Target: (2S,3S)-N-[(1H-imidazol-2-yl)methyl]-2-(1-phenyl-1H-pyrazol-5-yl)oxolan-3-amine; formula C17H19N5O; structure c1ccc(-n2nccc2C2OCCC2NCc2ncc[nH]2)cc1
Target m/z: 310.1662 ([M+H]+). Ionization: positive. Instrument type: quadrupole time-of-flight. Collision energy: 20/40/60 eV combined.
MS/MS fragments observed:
large (over 30%):
81.046 [C4H5N2+] 157.077 [C10H9N2+] 168.081 [C12H10N+] 200.119 [C12H14N3+] 212.119 [C13H14N3+] 230.130 [C13H16N3O+] 310.167 [C17H20N5O+]
medium (5 to 30%):
130.066 167.074 [C12H9N+] 183.092 [C12H11N2+] 195.093 [C13H11N2+] 237.115 280.157 [C16H18N5+]
Collision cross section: 169.4
